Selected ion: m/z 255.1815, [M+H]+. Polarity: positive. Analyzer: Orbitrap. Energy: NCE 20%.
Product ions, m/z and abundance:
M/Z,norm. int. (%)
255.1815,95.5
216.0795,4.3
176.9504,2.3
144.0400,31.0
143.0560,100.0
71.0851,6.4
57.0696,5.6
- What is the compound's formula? C12H22N4O2
- Structure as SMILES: CCCCC(CC)CNC(=O)c1nn(C)c(=O)[nH]1
